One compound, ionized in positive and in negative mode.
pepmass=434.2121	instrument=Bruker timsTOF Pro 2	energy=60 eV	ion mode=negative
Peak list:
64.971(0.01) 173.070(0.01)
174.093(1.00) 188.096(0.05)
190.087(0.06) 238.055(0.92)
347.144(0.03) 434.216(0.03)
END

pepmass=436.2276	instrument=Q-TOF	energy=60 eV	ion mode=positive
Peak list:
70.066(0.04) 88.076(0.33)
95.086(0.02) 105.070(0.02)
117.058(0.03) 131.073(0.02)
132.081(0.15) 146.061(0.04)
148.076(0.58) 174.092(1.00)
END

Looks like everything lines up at 435.2194 from 434.2121 as [M-H]-, 435.2203 from 436.2276 as [M+H]+ neutral.
Q: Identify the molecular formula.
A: C22H33N3O4S
Q: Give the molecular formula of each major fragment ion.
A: from the [M+H]+ precursor, 174.092 C11H12NO+; 148.076 C9H10NO+; 146.061 C9H8NO+; 132.081 C9H10N+; 88.076 C4H10NO+
Q: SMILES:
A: CC(=O)N1CCCc2cc(S(=O)(=O)NCC3(N4CCOCC4)CCCCC3)ccc21
Q: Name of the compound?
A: 1-acetyl-N-{[1-(morpholin-4-yl)cyclohexyl]methyl}-1,2,3,4-tetrahydroquinoline-6-sulfonamide
